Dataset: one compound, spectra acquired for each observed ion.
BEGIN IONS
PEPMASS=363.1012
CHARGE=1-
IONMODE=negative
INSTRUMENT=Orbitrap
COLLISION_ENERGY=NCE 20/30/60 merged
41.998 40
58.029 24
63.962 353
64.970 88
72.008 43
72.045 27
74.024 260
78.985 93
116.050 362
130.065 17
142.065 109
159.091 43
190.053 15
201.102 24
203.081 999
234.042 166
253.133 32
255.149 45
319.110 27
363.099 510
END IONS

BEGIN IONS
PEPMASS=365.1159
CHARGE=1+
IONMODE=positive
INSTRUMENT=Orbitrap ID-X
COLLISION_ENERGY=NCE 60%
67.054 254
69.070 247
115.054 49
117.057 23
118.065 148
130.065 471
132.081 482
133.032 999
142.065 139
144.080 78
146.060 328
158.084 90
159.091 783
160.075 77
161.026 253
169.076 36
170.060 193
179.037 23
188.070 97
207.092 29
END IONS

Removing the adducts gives 364.1085 from 363.1012 as [M-H]-; 364.1086 from 365.1159 as [M+H]+.
Candidate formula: C17H20N2O5S. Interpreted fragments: from the [M-H]- precursor, 203.081 C11H11N2O2-, 142.065 C10H8N-, 116.050 C8H6N-, 74.024 C2H4NO2-, 63.962 O2S-. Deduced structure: O=C(CC1CCS(=O)(=O)C1)NC(Cc1c[nH]c2ccccc12)C(=O)O.
